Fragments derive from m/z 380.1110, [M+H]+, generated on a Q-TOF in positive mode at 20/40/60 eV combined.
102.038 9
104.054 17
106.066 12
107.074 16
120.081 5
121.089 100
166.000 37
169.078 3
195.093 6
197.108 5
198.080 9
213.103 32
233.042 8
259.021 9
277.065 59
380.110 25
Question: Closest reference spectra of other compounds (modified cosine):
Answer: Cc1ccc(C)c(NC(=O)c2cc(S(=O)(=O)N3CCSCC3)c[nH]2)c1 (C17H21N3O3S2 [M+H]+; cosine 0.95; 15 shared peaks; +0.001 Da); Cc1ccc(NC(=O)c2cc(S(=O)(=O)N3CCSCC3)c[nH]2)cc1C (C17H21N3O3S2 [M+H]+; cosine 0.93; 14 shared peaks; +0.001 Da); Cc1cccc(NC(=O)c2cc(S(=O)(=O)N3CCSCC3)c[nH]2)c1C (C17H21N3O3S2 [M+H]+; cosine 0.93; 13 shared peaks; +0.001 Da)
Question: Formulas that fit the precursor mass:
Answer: C22H18FNO2S (-1.3 ppm), C17H21N3O3S2 (+3.4 ppm), C9H24Cl2N7O3P (-4.8 ppm), C20H17F4NS (+5.1 ppm), C10H20ClF2N5O6 (-8.7 ppm); 128 CHNOPSFCl formulas within 10 ppm
Question: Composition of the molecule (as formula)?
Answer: C17H21N3O3S2
Question: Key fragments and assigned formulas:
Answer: 277.065 C13H13N2O3S+, 213.103 C13H13N2O+, 166.000 C4H8NO2S2+, 121.089 C8H11N+, 104.054 C4H10NS+
Question: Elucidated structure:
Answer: Cc1cc(C)cc(NC(=O)c2cc(S(=O)(=O)N3CCSCC3)c[nH]2)c1
